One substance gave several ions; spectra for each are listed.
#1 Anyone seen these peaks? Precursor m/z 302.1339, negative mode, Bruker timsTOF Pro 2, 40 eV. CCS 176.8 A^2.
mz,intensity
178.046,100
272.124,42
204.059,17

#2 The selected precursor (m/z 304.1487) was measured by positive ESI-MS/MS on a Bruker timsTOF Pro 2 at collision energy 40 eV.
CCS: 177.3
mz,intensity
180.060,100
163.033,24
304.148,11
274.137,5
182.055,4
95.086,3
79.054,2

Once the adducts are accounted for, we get 303.1412 from 302.1339 as [M-H]-, 303.1414 from 304.1487 as [M+H]+.
Give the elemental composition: C16H21N3OS. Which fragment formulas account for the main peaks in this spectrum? from the [M+H]+ precursor, 274.137 C15H20N3S+; 180.060 C8H10N3S+; 163.033 C8H7N2S+; 95.086 C7H11+. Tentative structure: Cc1sc2ncnc(NC3CCC4(CC3)COC4)c2c1C.
